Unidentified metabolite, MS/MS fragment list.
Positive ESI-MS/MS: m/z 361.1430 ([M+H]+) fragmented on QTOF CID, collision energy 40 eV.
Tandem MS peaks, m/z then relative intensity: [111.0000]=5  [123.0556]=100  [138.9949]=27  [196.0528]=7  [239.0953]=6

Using [M+H]+, the arithmetic 361.1430 - 1.0073 gives 360.1357 Da for M.
Only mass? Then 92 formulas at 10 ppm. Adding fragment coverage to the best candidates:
C13H18F2N6O4 -0.1 ppm, 100%
C18H21ClN4O2 +1.2 ppm, 100%
C13H22Cl2N8 +3.5 ppm, 100%
Product-ion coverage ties C18H21ClN4O2 with C13H22Cl2N8; formula assigned as C18H21ClN4O2 (+1.2 ppm, RDBE 10).
So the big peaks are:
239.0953 C12H16ClN2O+, loss of C6H6N2O
196.0528 C10H11ClNO+, loss of C8H11N3O
138.9949 C7H4ClO+, loss of C11H18N4O
123.0556 C6H7N2O+, loss of C12H15ClN2O
111.0000 C6H4Cl+, loss of C12H18N4O2
Fragment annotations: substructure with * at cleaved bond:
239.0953 *N1CCCN(C(=O)c2cccc(Cl)c2)CC1
138.9949 *C(=O)c1cccc(Cl)c1
123.0556 *C(=O)c1n[nH]c(C)c1C
111.0000 *c1cccc(Cl)c1
Output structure c1(C)[nH]nc(C(=O)N2CCCN(C(=O)c3cccc(Cl)c3)CC2)c1C, formula C18H21ClN4O2.
